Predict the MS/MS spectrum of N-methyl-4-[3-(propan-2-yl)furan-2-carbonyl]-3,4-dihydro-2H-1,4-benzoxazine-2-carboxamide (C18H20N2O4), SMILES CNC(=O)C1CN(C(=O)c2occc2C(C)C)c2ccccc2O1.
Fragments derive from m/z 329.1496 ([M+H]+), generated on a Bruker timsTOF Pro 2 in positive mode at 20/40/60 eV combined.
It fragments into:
# m/z (Th)	I(rel)	Ion
77.0391	0.06	C6H5+
79.0545	0.09	C6H7+
81.0340	0.02
81.0703	0.09	C6H9+
91.0550	0.14	C7H7+
109.0292	0.16
109.0658	0.10	C7H9O+
119.0503	0.06	C8H7O+
134.0610	0.05	C8H8NO+
137.0607	1.00	C8H9O2+
191.0823	0.04	C10H11N2O2+
219.0769	0.02	C11H11N2O3+
329.1503	0.04	C18H21N2O4+
